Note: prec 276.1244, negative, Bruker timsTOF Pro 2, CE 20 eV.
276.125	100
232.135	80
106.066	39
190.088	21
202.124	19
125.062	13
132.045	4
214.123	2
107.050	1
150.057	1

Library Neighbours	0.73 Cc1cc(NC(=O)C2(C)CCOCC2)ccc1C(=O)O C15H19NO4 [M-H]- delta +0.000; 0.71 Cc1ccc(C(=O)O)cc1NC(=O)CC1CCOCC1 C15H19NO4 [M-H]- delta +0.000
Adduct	[M-H]-
Formula	C15H19NO4
Neutral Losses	CO2 (carbon dioxide) to 232.135
Rdbe	7
Groups	carboxylic acid, amide, benzene ring
Smiles	Cc1ccc(C(=O)O)cc1NC(=O)CCC1CCCO1
